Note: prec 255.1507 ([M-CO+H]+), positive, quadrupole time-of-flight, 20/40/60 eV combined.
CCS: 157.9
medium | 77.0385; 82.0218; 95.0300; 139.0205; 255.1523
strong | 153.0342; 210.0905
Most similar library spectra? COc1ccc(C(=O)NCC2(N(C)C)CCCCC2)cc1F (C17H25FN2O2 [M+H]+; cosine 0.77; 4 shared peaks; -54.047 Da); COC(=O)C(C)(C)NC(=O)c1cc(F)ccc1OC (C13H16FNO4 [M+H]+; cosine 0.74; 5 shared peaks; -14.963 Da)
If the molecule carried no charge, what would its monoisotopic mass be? 282.1380
Formulas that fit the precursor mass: C14H19FN2O3 (+1.3 ppm), C17H18N2O2 (+5.4 ppm), C14H22ClF3 (+7.5 ppm); 24 CHNOPSFCl formulas within 10 ppm
Q: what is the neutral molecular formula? C14H19FN2O3
Fragment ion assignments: 210.0905 C11H13FNO2+; 153.0342 C8H6FO2+; 139.0205 C7H4FO2+; 95.0300 C6H4F+; 82.0218 C5H3F+
Detected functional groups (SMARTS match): amide, methoxy, tertiary amine, benzene ring, morpholine, aryl fluoride
Annotation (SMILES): COc1ccc(F)cc1C(=O)NCC1CN(C)CCO1
